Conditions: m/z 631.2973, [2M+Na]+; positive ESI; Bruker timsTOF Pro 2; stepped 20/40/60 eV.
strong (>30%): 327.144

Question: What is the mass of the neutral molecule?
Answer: 304.1535
Question: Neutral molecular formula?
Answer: C15H20N4O3
